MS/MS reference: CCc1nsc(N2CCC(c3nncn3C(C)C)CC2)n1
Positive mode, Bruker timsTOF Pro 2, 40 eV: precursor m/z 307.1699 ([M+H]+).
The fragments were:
82.066: 10.4
88.023: 5.8
96.056: 6.7
108.057: 4.5
114.038: 12.7
115.034: 14.8
122.072: 3.6
124.088: 4.9
134.072: 2.3
136.088: 32.4
149.083: 6.2
150.091: 59.4
151.098: 29.3
153.049: 3.7
168.060: 3.2
178.110: 51.8
183.070: 53.4
194.075: 2.5
210.081: 29.9
265.124: 100.0
Ion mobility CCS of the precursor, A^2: 170.0
